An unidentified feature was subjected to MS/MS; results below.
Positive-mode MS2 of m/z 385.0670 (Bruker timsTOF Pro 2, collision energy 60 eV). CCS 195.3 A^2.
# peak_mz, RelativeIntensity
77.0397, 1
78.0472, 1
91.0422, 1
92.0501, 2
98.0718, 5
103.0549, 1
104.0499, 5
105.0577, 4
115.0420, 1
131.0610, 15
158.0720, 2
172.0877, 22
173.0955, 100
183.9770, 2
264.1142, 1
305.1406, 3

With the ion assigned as [M+H]+, the free molecule has mass 385.0670 - 1.0073 = 384.0597.
Allowing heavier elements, C18H17BrN4O fits at +3.0 ppm (RDBE 12).
Main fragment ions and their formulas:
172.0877 C10H10N3+, loss of C8H8BrNO
105.0577 C7H7N+, loss of C11H11BrN3O
104.0499 C7H6N+, loss of C11H12BrN3O
98.0718 C4H8N3+, loss of C14H10BrNO
Substructures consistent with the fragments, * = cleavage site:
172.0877 *c1ccc(-n2nc(C)nc2C)cc1
105.0577 *Nc1ccc(C)cc1*
104.0499 *Nc1ccc(C)cc1*
98.0718 *n1nc(C)nc1C
Everything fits c1(Br)cc(C)ccc1NC(=O)c1ccc(-n2nc(C)nc2C)cc1, a C18H17BrN4O molecule.
